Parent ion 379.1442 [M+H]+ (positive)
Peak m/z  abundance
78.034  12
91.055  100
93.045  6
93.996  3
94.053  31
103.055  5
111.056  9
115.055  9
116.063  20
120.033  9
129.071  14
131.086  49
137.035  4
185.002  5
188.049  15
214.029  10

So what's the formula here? C17H22N4O4S
Molecular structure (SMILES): CNS(=O)(=O)c1ccc(NC(=O)NC(CCCO)c2ccccc2)nc1
Instrument: Bruker timsTOF Pro 2
CE: 60 eV
CCS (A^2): 194.1
